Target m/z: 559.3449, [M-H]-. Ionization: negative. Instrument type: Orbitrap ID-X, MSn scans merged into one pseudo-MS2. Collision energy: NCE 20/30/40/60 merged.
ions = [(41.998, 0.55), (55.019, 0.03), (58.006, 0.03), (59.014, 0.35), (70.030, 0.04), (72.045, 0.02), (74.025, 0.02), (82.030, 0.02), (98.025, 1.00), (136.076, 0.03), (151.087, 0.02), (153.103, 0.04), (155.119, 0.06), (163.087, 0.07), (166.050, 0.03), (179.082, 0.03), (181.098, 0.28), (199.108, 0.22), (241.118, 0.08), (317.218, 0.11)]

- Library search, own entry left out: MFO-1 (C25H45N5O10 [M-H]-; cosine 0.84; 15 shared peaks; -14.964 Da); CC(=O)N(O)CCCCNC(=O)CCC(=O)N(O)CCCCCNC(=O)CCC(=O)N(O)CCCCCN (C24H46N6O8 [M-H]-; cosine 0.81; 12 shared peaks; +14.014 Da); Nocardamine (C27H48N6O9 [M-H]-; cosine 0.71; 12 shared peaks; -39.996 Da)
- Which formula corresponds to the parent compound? C25H48N6O8
- Key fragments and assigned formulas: 317.218 C14H29N4O4-, 241.118 C11H17N2O4-, 199.108 C9H15N2O3-, 181.098 C9H13N2O2-, 163.087 C9H11N2O-, 98.025 C4H4NO2-, 59.014 C2H3O2-, 41.998 CNO-
- Which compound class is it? Carboxylic acid derivatives
- From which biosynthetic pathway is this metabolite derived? Fatty acids / Fatty amides / N-acyl amines
- Detected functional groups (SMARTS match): amide, primary amine
- Any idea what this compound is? deferoxamine
- Any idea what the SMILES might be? CC(=O)N(O)CCCCCNC(=O)CCC(=O)N(O)CCCCCNC(=O)CCC(=O)N(O)CCCCCN
- Which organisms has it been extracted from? Streptomyces coelicolor, Streptomyces albidoflavus, Streptomyces pilosus, Streptomyces venezuelae, among others
